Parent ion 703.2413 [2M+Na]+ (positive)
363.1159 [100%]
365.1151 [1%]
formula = C16H21FN2O3S
instrument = Bruker timsTOF Pro 2
collision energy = 40 eV
ccs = 249.0
